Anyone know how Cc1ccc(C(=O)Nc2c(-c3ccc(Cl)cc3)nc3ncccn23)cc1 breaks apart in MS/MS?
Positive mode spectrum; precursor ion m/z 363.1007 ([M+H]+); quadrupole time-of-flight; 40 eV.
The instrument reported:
       M/Z     height        ion
================================
  119.0500       1000     C8H7O+
   91.0548        268      C7H7+
  244.0524        174
  363.1001         52 C20H16ClN4O+
  271.0382         23 C13H8ClN4O+
